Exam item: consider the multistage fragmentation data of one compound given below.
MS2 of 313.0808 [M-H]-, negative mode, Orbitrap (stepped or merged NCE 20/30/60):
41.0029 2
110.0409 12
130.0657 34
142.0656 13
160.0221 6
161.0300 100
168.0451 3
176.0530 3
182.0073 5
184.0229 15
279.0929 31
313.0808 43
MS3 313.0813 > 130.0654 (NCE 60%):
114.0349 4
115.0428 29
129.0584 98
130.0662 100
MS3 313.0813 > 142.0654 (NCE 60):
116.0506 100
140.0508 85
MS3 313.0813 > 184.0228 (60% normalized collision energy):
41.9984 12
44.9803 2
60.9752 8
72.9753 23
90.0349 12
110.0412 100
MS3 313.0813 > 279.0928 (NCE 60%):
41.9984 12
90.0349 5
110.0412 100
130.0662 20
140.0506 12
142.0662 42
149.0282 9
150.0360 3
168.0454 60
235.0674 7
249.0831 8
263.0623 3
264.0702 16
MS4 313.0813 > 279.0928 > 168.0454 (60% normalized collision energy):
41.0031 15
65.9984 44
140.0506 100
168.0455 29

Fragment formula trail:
C17H14FN2OS- -(C8H6FNOS)-> C9H8N-
C17H14FN2OS- -(C6H8FNO)-> C11H6NS-
C17H14FN2OS- -(H2S)-> C17H12FN2O-
formula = C17H15FN2OS
smiles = Cc1[nH]c2ccccc2c1SCC(=O)Nc1ccc(F)cc1
